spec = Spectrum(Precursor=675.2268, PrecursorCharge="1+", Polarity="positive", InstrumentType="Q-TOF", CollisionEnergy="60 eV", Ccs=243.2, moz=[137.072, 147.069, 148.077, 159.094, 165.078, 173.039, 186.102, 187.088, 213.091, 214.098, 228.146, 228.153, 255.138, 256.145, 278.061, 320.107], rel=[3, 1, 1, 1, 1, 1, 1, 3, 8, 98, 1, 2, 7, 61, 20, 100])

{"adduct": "[2M+H]+", "precursor_ion": "C30H39N6O8S2+", "formula": "C15H19N3O4S", "name": "2,4-dimethyl-6-[1-(propan-2-yl)-1H-imidazole-4-sulfonamido]benzoic acid", "smiles": "c1(C)cc(C)c(C(=O)O)c(NS(=O)(=O)c2cn(C(C)C)cn2)c1"}
